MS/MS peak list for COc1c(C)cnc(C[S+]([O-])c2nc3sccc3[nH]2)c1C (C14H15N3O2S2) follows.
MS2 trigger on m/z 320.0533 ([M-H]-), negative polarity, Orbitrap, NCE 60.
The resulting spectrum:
169.9604 100
121.9936 35
89.0139 15
137.9885 10
